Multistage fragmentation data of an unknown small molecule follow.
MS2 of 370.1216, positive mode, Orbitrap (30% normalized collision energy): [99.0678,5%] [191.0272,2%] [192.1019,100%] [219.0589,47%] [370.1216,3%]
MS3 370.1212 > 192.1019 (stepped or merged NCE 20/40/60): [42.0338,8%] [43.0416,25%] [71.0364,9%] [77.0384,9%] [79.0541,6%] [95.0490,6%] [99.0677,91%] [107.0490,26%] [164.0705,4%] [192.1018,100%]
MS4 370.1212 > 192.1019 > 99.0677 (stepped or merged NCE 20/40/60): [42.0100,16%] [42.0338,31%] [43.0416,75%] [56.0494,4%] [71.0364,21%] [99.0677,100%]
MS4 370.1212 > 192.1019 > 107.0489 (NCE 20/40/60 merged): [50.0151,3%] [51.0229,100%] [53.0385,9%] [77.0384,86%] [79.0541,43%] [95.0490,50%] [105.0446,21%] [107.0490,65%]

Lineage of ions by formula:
C19H20N3O3S+ -(C8H6N2OS)-> C11H14NO2+ -(C6H5O)-> C5H9NO+
C19H20N3O3S+ -(C8H6N2OS)-> C11H14NO2+ -(C4H7NO)-> C7H7O+
{"adduct": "[M+H]+", "formula": "C19H19N3O3S", "smiles": "O=C(COc1ccccc1)NCCCn1nc(-c2cccs2)ccc1=O"}
